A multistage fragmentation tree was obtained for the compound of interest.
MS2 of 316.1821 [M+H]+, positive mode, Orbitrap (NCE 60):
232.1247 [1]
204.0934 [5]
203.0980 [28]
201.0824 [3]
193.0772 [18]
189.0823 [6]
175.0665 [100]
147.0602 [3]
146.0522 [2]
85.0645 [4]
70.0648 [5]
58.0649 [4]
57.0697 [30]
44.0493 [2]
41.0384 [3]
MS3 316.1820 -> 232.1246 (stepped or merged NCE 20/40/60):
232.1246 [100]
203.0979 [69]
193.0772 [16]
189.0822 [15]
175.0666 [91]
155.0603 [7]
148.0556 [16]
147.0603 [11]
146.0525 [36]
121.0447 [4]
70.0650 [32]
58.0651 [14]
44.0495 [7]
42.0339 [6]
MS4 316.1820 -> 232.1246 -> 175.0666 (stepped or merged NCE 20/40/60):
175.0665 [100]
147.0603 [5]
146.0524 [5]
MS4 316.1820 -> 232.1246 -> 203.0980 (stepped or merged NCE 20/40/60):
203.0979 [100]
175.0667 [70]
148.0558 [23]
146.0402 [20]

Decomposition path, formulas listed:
C18H23FN3O+ -(C5H8O)-> C13H15FN3+ -(C3H7N)-> C10H8FN2+
C18H23FN3O+ -(C5H8O)-> C13H15FN3+ -(CH3N)-> C12H12FN2+
Formula	C18H22FN3O
Smiles	CCCCC(=O)N1CCCn2nc(-c3ccc(F)cc3)cc2C1
Name	1-[2-(4-FLUOROPHENYL)-4H,5H,6H,7H,8H-PYRAZOLO[1,5-A][1,4]DIAZEPIN-5-YL]PENTAN-1-ONE
